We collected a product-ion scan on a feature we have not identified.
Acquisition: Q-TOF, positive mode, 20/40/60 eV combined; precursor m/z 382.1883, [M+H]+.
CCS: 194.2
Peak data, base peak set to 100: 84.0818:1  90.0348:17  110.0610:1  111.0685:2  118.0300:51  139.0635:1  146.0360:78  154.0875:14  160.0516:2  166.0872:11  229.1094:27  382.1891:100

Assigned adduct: [M+H]+. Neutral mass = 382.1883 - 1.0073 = 381.1810 Da.
Mass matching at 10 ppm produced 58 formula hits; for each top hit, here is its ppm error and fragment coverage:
C17H24FN5O4 -0.5 ppm, 100%
C18H28N3O4P -1.9 ppm, 100%
C20H23N5O3 +2.5 ppm, 100%
C19H27NO7 +6.0 ppm, 100%
The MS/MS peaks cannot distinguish C20H23N5O3 from C19H27NO7. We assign C20H23N5O3 (+2.5 ppm error, RDBE 12).
Consistent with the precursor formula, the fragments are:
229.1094 C12H13N4O+, loss of C8H11NO2
154.0875 C8H12NO2+, loss of C12H12N4O
146.0360 C7H4N3O+, loss of C13H20N2O2
118.0300 C7H4NO+, loss of C13H20N4O2
90.0348 C6H4N+, loss of C14H20N4O3
Fragment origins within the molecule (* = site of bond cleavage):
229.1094 *C1CCN(C(=O)c2ccc3[nH]nnc3c2)CC1
154.0875 *Nc1cc(OC)cc(OC)c1
146.0360 *C(=O)c1ccc2[nH]nnc2c1
Annotation: COc1cc(NC2CCN(C(=O)c3ccc4[nH]nnc4c3)CC2)cc(OC)c1, C20H23N5O3
